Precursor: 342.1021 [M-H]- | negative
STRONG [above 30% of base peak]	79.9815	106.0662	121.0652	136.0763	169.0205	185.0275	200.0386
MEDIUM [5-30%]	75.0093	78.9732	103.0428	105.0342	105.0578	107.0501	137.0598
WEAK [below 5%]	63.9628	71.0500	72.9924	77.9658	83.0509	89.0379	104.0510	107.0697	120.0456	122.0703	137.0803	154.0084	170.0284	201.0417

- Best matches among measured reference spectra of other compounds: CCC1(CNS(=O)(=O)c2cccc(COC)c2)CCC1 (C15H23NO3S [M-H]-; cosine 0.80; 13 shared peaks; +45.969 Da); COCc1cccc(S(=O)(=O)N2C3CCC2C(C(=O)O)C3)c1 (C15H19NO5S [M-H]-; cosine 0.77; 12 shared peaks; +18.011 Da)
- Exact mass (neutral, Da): 343.1090
- Formulas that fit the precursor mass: C15H21NO6S (+1.2 ppm), C18H18ClN3O2 (+1.8 ppm), C13H19Cl2N7 (+4.3 ppm), C11H14F5N5O2 (+7.6 ppm); 68 CHNOPSFCl formulas within 10 ppm
- From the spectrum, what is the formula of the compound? C15H21NO6S
- Assigned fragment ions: 200.0386 C8H10NO3S-, 185.0275 C8H9O3S-, 121.0652 C8H9O-
- What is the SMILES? COCc1cccc(S(=O)(=O)N2CCC(OCC(=O)O)CC2)c1
- MS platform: Bruker timsTOF Pro 2
- Energy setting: 60 eV
- CCS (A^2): 175.4
